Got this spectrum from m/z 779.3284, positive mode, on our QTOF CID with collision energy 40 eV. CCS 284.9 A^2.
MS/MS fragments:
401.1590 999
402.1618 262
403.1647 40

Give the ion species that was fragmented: [2M+Na]+. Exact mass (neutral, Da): 378.1692. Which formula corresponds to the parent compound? C21H22N4O3.
